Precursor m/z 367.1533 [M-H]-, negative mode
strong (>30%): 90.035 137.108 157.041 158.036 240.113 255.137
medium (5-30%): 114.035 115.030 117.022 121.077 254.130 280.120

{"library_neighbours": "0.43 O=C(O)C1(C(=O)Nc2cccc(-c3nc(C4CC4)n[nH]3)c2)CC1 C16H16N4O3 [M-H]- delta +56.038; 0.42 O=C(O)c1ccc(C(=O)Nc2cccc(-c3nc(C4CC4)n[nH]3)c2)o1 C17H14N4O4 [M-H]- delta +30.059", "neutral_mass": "368.1597", "formula": "C18H20N6O3", "smiles": "Cn1nc(C(C)(C)C)cc1C(=O)Nc1cccc(-n2cc(C(=O)O)nn2)c1", "instrument": "Bruker timsTOF Pro 2", "collision_energy": "60 eV", "ccs": "199.7"}
